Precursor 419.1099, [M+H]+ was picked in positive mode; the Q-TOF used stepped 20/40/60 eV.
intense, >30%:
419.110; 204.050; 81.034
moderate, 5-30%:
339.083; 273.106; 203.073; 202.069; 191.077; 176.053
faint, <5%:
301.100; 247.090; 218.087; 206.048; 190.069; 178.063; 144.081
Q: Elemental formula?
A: C20H22N2O4S2
Q: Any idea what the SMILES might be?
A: C1CC(N(Cc2ccco2)C(=O)c2sc3nc(C)cc(C)c3c2C)CS1(=O)=O
Q: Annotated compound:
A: N-(1,1-dioxo-1lambda6-thiolan-3-yl)-N-[(furan-2-yl)methyl]-3,4,6-trimethylthieno[2,3-b]pyridine-2-carboxamide
